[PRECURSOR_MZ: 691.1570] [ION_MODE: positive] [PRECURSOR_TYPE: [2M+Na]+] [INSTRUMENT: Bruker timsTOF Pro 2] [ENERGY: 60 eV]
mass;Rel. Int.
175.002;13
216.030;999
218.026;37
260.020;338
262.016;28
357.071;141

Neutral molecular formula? C15H15ClN4O3
Elucidated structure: Cc1nc(C(=O)N(CC(=O)O)C2CC2)nn1-c1ccccc1Cl
